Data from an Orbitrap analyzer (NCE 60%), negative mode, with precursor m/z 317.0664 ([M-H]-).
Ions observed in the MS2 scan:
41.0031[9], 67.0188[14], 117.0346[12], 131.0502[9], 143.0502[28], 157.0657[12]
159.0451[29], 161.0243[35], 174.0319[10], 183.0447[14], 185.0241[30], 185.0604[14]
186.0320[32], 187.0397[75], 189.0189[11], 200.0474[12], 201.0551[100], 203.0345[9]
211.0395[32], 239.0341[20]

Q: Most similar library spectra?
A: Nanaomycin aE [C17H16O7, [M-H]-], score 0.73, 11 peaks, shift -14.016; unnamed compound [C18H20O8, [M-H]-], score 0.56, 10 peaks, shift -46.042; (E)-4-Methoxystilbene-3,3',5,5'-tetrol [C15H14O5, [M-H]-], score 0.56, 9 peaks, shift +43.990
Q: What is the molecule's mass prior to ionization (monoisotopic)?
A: 318.0740
Q: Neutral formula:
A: C16H14O7
Q: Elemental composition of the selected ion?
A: C16H13O7-
Q: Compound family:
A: Naphthopyrans / Naphthopyranones
Q: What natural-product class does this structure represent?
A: Polyketides / Naphthalenes / Naphthoquinones
Q: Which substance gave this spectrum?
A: Nanaomycin E
Q: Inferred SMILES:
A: CC1OC(CC(=O)O)CC23OC12C(=O)c1c(O)cccc1C3=O
Q: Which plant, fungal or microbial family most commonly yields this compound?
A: Streptomycetaceae
